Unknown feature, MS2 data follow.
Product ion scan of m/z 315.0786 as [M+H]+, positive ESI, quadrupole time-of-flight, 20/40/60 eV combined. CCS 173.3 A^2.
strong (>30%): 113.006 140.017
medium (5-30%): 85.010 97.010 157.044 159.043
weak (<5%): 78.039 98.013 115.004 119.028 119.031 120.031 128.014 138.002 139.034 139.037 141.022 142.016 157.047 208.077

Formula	C14H13F3N2OS
Smiles	CC(NCc1cc(C(N)=O)cs1)c1cc(F)c(F)c(F)c1
Name	5-({[1-(3,4,5-trifluorophenyl)ethyl]amino}methyl)thiophene-3-carboxamide
